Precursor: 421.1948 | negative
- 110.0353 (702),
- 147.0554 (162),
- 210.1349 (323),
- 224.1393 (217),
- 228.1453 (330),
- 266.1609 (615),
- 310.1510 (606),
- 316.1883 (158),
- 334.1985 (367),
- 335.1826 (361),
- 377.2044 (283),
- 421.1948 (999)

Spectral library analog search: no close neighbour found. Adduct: [M-H]-. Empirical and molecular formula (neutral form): C17H26N8O5. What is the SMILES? CN(CCC(N)CC(=O)NC1C=CC(n2ccc(N)nc2=O)OC1C(=O)O)C(=N)N. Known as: Blasticidin S. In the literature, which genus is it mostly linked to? Streptomyces. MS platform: Orbitrap ID-X. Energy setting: NCE 20.
